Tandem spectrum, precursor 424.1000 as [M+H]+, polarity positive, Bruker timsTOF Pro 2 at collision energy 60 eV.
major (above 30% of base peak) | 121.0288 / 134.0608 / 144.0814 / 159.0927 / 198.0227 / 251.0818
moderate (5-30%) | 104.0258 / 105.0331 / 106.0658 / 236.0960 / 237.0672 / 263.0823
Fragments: 198.0227 C8H8NO3S+, 159.0927 C10H11N2+, 144.0814 C10H10N+, 134.0608 C8H8NO+, 106.0658 C7H8N+
Formula: C18H21N3O5S2
Groups: amide, aniline nitrogen, sulfonamide, benzene ring
Smiles: CNS(=O)(=O)c1ccc(C(=O)Nc2ccc(C)c(N3CCCS3(=O)=O)c2)cc1
